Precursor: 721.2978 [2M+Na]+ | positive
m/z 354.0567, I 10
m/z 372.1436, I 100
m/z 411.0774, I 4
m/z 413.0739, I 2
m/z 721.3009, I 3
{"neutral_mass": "349.1539", "formula": "C19H19N5O2", "precursor_ion": "C38H38N10NaO4+", "instrument": "Bruker timsTOF Pro 2", "collision_energy": "20 eV", "ccs": "265.8"}
